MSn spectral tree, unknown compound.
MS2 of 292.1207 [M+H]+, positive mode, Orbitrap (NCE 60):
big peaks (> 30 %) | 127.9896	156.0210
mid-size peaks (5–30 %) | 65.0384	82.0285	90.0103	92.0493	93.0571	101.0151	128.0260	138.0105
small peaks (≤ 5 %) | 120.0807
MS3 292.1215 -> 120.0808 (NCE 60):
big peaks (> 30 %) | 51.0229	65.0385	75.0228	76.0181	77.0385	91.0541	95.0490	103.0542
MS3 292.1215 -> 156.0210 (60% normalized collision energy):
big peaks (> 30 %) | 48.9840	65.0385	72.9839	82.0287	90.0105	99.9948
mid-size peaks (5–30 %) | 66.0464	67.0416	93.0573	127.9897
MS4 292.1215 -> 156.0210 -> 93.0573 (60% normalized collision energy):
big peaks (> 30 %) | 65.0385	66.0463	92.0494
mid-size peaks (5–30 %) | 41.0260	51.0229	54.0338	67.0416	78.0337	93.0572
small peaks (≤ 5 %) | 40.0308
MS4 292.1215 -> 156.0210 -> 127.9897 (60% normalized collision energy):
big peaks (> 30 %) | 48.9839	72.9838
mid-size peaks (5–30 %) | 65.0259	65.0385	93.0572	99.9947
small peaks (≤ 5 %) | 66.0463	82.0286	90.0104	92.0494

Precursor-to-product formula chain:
C15H19ClN3O+ -(C7H9ClN2O)-> C8H10N+
C15H19ClN3O+ -(C8H12N2)-> C7H7ClNO+ -(CClO)-> C6H7N+
C15H19ClN3O+ -(C8H12N2)-> C7H7ClNO+ -(C2H4)-> C5H3ClNO+
Q: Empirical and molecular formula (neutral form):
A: C15H18ClN3O
Q: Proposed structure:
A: Clc1cc(C(=O)NCC(N)c2ccccc2)n(CC)c1
